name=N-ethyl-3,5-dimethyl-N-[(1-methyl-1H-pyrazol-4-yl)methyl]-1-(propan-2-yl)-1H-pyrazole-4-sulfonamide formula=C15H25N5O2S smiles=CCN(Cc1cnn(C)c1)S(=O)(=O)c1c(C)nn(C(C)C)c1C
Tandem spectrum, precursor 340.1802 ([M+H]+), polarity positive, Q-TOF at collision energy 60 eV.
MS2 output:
95.0608:100 = C5H7N2+; 124.0873:43 = C6H10N3+; 159.0227:33; 96.0681:33 = C5H8N2+; 97.0762:13 = C5H9N2+
111.0556:7; 204.0806:5; 141.0118:3 = C5H5N2OS+; 68.0501:3; 138.1030:3 = C7H12N3+
